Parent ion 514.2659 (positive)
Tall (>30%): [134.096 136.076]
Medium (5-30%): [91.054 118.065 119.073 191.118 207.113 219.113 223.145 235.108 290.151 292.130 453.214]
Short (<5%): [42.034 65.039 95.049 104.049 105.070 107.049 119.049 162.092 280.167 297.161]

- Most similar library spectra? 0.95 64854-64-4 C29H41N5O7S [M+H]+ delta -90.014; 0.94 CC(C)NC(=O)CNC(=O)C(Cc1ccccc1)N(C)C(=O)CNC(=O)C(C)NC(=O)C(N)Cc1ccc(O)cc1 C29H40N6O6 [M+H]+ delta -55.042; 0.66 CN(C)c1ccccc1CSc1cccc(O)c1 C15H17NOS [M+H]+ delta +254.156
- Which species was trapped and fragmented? [M+H]+
- Based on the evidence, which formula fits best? C26H35N5O6
- Assign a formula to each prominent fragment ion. 223.145 C12H19N2O2+; 219.113 C12H15N2O2+; 207.113 C11H15N2O2+; 191.118 C11H15N2O+; 136.076 C8H10NO+; 134.096 C9H12N+; 119.073 C8H9N+; 91.054 C7H7+
- Identify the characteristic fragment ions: 136.076 = tyrosine immonium, 91.054 = benzyl/tropylium
- Substructures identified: amide, phenol, alcohol, primary amine, benzene ring
- Tentative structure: C(C)(NC(=O)C(N)Cc1ccc(O)cc1)C(=O)NCC(=O)N(C)C(Cc1ccccc1)C(=O)NCCO
- So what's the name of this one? DAMGO
- Which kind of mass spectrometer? Orbitrap ID-X, MSn scans merged into one pseudo-MS2
- Which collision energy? merged NCE 20/30/40/60
